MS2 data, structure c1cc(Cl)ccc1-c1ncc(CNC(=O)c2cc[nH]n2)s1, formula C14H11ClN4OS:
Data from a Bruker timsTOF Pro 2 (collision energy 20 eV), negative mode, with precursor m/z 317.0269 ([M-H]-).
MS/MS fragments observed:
111.986, 9 | 122.036, 14 (C5H4N3O-) | 153.013, 6 | 169.983, 12 | 180.024, 24 | 193.984, 23 (C9H5ClNS-) | 223.010, 20 (C10H8ClN2S-) | 248.989, 6 (C11H6ClN2OS-) | 283.039, 10 | 317.027, 100 (C14H10ClN4OS-)
